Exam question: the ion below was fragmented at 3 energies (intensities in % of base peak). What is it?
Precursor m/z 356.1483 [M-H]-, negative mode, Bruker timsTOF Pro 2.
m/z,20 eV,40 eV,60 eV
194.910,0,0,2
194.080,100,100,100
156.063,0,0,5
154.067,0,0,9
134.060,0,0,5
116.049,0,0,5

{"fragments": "194.080 C8H11F3NO-", "formula": "C18H22F3NO3", "smiles": "CC(CNC(=O)C1CCCC(C(F)(F)F)C1)(C(=O)O)c1ccccc1", "name": "2-methyl-2-phenyl-3-{[3-(trifluoromethyl)cyclohexyl]formamido}propanoic acid"}
